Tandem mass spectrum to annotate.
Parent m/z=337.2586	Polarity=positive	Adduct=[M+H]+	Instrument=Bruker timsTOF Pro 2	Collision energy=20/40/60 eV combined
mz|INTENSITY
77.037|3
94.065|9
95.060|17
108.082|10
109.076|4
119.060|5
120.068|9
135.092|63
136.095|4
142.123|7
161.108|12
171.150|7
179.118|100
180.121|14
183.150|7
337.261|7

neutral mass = 336.2525
precursor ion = C18H33N4O2+
fragments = 179.118 C10H15N2O+, 135.092 C8H11N2+, 95.060 C5H7N2+
formula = C18H32N4O2
rdbe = 5
groups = secondary amine; tertiary amine; morpholine; pyrazole
smiles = Cn1cc(C2OCCCC2CNCCN2CCOC(C)(C)C2)cn1
name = [2-(2,2-dimethylmorpholin-4-yl)ethyl]({[(2R,3S)-2-(1-methyl-1H-pyrazol-4-yl)oxan-3-yl]methyl})amine
